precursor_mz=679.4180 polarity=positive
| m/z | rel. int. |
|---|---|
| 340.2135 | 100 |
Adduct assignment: [2M+H]+. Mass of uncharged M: 339.2059. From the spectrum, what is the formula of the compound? C19H25N5O. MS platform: Bruker timsTOF Pro 2. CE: 40 eV. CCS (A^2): 264.5.
